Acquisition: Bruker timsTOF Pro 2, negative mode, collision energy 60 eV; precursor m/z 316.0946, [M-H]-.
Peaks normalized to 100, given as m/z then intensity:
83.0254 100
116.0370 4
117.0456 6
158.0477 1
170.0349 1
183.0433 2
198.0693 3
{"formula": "C15H15N3O5", "smiles": "Cc1nc(-c2cccc(C(=O)N3CCOCC3C(=O)O)c2)no1"}
